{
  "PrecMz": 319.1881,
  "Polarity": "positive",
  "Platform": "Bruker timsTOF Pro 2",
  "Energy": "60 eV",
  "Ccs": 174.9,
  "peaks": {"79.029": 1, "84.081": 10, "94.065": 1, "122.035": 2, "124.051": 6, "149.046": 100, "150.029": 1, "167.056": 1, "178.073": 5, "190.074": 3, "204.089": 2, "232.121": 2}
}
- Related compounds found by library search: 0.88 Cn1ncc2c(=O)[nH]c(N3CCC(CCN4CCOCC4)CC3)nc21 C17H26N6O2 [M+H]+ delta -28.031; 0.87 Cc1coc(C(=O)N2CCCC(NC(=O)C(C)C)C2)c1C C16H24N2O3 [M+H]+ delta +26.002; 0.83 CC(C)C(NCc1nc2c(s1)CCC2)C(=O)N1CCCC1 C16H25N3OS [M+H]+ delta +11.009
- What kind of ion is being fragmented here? [M+H]+
- If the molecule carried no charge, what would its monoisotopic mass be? 318.1804
- MolecularFormula: C15H22N6O2
- formula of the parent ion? C15H23N6O2+
- Any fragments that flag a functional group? 84.081 = tetrahydropyridinium (piperidine type)
- Detected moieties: amide; piperidine; pyrazole; pyrimidine
- Proposed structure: O=c1[nH]c(N2CCCC(C(=O)NCCC)C2)nc2c1cnn2C
